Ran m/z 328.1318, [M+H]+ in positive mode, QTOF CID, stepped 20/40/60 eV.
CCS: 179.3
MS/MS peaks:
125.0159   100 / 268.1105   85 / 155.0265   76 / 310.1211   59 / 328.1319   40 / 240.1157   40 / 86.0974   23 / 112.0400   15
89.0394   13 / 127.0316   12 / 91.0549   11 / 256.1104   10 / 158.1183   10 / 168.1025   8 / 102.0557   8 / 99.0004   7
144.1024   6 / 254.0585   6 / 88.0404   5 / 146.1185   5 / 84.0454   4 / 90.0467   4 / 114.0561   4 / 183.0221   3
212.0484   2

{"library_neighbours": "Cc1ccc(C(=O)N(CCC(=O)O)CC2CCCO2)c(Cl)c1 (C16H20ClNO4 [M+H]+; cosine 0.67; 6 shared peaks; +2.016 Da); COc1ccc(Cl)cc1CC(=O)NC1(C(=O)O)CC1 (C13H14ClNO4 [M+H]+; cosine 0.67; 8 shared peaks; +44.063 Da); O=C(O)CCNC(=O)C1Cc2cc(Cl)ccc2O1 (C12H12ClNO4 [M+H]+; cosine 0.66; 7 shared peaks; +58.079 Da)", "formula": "C16H22ClNO4", "neutral_losses": "H2O (water) to 310.1211, C2H4O2 (acetic acid) to 268.1105", "smiles": "Cc1c(Cl)cccc1OCC(=O)N(CCC(=O)O)CC(C)C"}
